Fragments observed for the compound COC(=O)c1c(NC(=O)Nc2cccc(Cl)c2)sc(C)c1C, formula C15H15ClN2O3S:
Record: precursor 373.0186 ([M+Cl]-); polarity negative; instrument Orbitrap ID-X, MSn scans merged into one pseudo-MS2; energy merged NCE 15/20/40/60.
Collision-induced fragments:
65.999/4  118.030/4 [C7H4NO-]  124.023/5 [C6H6NS-]  125.007/3 [C6H5OS-]
126.012/4 [C6H5ClN-]  152.018/100 [C7H6NOS-]  184.043/54 [C8H10NO2S-]  337.041/24 [C15H14ClN2O3S-]
